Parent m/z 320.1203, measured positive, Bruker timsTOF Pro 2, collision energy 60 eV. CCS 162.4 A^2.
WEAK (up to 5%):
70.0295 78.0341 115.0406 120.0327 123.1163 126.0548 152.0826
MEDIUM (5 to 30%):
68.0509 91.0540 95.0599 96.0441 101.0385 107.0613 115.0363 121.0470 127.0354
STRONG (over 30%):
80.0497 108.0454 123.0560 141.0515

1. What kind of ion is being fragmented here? [M+H]+
2. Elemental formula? C16H15F2N3O2
3. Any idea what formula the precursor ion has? C16H16F2N3O2+
4. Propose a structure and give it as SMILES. c12c(nc[nH]c1=O)CCN(C(=O)CCc1cccc(F)c1F)C2
